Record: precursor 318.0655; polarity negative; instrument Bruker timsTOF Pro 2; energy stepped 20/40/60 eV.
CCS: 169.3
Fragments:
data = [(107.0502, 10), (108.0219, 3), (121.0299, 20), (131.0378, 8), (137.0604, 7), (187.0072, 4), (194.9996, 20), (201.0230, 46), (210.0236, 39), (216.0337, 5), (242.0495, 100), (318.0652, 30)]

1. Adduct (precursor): [M-H]-
2. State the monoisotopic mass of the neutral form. 319.0726
3. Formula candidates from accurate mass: C12H17NO7S (+0.6 ppm), C14H19Cl2NO3 (-4.5 ppm), C11H20Cl2FNO4 (-8.0 ppm), C9H19Cl2N3O5 (+8.1 ppm); 68 CHNOPSFCl formulas within 10 ppm
4. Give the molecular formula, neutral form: C12H17NO7S
5. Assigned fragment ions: 242.0495 C10H12NO4S-; 210.0236 C9H8NO3S-; 201.0230 C8H9O4S-; 194.9996 C8H5NO3S-; 121.0299 C7H5O2-
6. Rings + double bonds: 5
7. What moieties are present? carboxylic acid; methoxy; sulfonamide; benzene ring
8. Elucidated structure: COCC(NS(=O)(=O)c1ccc(OC)cc1OC)C(=O)O
9. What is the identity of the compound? 2-(2,4-dimethoxybenzenesulfonamido)-3-methoxypropanoic acid
